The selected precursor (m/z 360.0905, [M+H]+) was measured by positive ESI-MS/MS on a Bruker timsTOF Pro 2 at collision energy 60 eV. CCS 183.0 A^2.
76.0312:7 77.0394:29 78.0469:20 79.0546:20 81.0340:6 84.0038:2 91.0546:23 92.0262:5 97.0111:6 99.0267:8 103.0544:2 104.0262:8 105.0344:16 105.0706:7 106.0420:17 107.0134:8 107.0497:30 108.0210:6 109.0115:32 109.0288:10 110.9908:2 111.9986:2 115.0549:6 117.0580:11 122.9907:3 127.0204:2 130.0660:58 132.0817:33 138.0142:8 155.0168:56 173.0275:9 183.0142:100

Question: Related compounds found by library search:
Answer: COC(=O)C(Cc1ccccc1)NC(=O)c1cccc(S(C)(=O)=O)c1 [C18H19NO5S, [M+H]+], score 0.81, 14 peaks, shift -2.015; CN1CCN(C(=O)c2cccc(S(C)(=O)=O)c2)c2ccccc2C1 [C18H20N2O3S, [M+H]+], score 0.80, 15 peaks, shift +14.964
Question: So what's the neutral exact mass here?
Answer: 359.0827
Question: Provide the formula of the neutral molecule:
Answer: C18H17NO5S
Question: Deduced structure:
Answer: CS(=O)(=O)c1cccc(C(=O)N2Cc3ccccc3CC2C(=O)O)c1
